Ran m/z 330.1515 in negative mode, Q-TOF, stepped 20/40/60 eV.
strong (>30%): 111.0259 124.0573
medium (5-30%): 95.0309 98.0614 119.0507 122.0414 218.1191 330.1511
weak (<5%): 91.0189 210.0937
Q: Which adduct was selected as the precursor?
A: [M-H]-
Q: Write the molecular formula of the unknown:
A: C19H22FNO3
Q: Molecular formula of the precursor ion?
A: C19H21FNO3-
Q: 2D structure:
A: CN(CCc1ccccc1O)C(=O)C(C)(C)Oc1ccc(F)cc1
